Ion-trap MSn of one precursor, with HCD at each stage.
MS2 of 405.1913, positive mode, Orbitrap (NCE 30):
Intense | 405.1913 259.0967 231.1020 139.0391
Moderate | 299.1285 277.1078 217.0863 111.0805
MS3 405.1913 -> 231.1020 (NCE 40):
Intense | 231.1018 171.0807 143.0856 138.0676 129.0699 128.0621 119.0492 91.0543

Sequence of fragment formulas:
C22H29O7+ -(C8H14O4)-> C14H15O3+
adduct	[M+H]+
formula	C22H28O7
class	Furofurans
np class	Polyketides > Linear polyketides
smiles	C(C=CC=Cc1oc(=O)cc(OC)c1C)=CC1OC2OC(C)C(C)(O)C2(C)C1O
name	Asteltoxin C
